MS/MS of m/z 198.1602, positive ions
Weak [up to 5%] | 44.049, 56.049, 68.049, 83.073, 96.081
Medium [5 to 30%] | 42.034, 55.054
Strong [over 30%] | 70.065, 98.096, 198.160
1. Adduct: [M+H]+
2. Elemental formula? C10H19N3O
3. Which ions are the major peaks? 98.096 C6H12N+; 96.081 C6H10N+; 70.065 C4H8N+; 56.049 C3H6N+; 55.054 C4H7+; 44.049 C2H6N+; 42.034 C2H4N+
4. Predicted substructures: lactam; secondary amine; tertiary amine; piperidine; piperazine
5. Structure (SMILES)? CN1CCCC(N2CCNCC2=O)C1
6. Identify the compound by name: 1-(1-methylpiperidin-3-yl)piperazin-2-one
7. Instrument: Orbitrap ID-X
8. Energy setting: stepped or merged NCE 20/45/60
